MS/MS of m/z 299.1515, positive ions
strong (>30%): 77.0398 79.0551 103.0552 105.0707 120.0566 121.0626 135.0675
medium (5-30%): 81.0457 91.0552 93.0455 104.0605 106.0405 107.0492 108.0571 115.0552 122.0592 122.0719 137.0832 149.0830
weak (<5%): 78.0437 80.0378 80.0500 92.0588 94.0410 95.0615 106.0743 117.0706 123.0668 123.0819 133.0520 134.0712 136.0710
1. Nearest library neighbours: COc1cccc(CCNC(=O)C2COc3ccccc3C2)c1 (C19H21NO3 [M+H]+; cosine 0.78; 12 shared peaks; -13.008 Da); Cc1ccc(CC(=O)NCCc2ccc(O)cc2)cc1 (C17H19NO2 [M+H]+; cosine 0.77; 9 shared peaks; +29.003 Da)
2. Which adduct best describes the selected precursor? [M+H]+
3. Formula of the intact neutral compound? C16H18N4O2
4. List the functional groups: amide, nitrile, benzene ring, pyrazole
5. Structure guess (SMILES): c1c(C)cc(C)cc1OCC(=O)Nc1c(C#N)c(C)nn1C
6. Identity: N-(4-cyano-1,3-dimethyl-1H-pyrazol-5-yl)-2-(3,5-dimethylphenoxy)acetamide
7. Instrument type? Bruker timsTOF Pro 2
8. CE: 60 eV
9. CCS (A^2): 178.3
